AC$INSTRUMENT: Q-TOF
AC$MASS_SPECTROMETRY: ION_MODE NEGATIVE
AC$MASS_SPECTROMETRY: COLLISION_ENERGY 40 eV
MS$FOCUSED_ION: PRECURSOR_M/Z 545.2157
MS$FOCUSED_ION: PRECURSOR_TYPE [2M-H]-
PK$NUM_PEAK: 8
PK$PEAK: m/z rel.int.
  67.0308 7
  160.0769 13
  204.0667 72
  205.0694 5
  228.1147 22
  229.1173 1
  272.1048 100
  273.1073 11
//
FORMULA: C14H15N3O3
RDBE: 9
SMILES: O=C(CCn1cccn1)NCc1cccc(C(=O)O)c1
